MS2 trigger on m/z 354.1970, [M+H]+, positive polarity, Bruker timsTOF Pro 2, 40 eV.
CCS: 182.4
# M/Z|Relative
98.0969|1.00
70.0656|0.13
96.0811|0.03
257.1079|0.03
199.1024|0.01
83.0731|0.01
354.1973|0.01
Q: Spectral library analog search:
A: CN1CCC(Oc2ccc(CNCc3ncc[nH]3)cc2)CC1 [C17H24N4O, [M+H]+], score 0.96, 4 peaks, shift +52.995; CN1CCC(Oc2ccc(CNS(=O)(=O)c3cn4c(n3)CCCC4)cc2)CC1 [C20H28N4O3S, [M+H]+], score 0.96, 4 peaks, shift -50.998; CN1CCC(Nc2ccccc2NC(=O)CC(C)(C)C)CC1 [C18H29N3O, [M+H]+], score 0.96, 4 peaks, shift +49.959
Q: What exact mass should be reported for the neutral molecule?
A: 353.1885
Q: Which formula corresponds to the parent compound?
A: C16H27N5O2S
Q: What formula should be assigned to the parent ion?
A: C16H28N5O2S+
Q: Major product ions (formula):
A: 257.1079 C10H17N4O2S+; 98.0969 C6H12N+; 96.0811 C6H10N+; 70.0656 C4H8N+
Q: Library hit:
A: 1-[4-(3-ethyl-1,2,4-thiadiazol-5-yl)piperazin-1-yl]-2-[(1-methylpiperidin-4-yl)oxy]ethan-1-one
Q: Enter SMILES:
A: CCc1nsc(N2CCN(C(=O)COC3CCN(C)CC3)CC2)n1
